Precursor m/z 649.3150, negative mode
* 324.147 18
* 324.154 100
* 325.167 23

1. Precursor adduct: [2M-H]-
2. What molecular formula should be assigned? C13H22F3N3O3
3. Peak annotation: 324.154 C13H21F3N3O3-
4. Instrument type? Bruker timsTOF Pro 2
5. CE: 20 eV
